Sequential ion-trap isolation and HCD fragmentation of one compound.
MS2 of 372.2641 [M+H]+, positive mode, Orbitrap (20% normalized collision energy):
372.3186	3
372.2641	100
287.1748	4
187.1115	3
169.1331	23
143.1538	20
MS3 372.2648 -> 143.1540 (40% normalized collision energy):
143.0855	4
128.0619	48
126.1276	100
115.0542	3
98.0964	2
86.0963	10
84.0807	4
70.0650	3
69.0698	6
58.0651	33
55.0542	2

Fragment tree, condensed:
C22H34N3O2+ -(C14H15NO2)-> C8H19N2+
- Top-ranked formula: C22H33N3O2
- Which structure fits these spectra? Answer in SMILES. CC(CN1CCCCC1)NC(=O)NC1c2ccccc2CC12CCOCC2
- Which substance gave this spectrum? 3-{1,3-dihydrospiro[indene-2,4'-oxan]-3-yl}-1-[1-(piperidin-1-yl)propan-2-yl]urea
